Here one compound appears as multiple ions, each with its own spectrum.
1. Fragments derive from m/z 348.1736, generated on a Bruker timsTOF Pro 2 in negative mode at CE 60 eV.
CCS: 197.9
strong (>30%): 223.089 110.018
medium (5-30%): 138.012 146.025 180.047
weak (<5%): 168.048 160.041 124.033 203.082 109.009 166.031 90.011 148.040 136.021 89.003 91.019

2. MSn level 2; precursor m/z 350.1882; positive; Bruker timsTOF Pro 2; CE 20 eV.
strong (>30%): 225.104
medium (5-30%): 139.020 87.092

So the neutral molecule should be 349.1809 from 348.1736 as [M-H]-, 349.1809 from 350.1882 as [M+H]+.
Formula	C18H24FN3O3
Fragments	from the [M-H]- precursor, 223.089 C11H12FN2O2-; 180.047 C9H7FNO2-; 168.048 C8H7FNO2-; 160.041 C9H6NO2-; 146.025 C8H4NO2-
Smiles	O=C(NC1CCCCC1)N1CCN(C(=O)c2ccc(O)cc2F)CC1
